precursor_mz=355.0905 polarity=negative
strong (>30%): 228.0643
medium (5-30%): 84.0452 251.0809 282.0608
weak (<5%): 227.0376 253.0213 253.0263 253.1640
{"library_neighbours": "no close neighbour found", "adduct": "[M-H]-", "candidate_formulas": "C14H12N8O4 (-1.1 ppm), C16H15F3N2O4 (-1.7 ppm), C13H16F4N2O5 (-4.9 ppm); 114 CHNOPSFCl formulas within 10 ppm", "formula": "C16H15F3N2O4", "rdbe": "9", "name": "1-[3-(2-oxopyrrolidin-1-yl)-5-(trifluoromethyl)benzamido]cyclopropane-1-carboxylic acid", "smiles": "O=C(NC1(C(=O)O)CC1)c1cc(N2CCCC2=O)cc(C(F)(F)F)c1", "instrument": "Bruker timsTOF Pro 2", "collision_energy": "40 eV", "ccs": "188.6"}
